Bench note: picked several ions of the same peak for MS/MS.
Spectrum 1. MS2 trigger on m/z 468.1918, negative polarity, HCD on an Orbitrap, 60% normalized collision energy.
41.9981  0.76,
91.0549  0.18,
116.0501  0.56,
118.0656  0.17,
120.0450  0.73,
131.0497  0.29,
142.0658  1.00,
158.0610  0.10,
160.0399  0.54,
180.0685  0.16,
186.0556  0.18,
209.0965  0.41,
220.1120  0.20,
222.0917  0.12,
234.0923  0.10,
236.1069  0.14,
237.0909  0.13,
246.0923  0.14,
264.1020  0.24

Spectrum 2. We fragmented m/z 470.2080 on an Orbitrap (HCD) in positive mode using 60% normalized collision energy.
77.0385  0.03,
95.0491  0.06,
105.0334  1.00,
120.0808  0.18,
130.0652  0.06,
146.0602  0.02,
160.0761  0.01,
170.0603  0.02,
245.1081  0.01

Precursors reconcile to 469.1991 from 468.1918 as [M-H]-; 469.2007 from 470.2080 as [M+H]+.
{"formula": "C28H27N3O4", "fragments": "from the [M+H]+ precursor, 130.0652 C9H8N+; 120.0808 C8H10N+; 105.0334 C7H5O+", "smiles": "c1(C(=O)NC(Cc2c[nH]c3ccccc23)C(=O)NC(Cc2ccccc2)C(=O)OC)ccccc1"}
